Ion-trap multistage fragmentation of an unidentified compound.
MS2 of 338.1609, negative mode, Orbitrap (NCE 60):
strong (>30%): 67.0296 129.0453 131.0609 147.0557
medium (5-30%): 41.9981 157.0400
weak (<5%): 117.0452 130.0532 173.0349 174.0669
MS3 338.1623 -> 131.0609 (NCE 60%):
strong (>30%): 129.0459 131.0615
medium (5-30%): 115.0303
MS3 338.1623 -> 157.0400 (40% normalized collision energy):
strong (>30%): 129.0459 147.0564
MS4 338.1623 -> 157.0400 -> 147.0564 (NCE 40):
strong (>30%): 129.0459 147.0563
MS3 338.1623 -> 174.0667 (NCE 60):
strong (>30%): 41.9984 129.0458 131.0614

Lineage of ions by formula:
C18H20N5O2- -(C10H13N3O2)-> C8H7N2-
C18H20N5O2- -(C9H15N3O)-> C9H5N2O-
C18H20N5O2- -(C9H12N2O)-> C9H8N3O-
Give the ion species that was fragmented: [M-H]-
Formula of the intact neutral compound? C18H21N5O2
Tentative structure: O=C(Cc1c[nH]c2cccnc12)NC1CC(Cn2cccn2)CC1O
